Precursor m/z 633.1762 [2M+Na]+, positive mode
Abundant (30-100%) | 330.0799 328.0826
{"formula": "C15H16ClN3O2", "instrument": "Bruker timsTOF Pro 2", "collision_energy": "stepped 20/40/60 eV", "ccs": "241.0"}
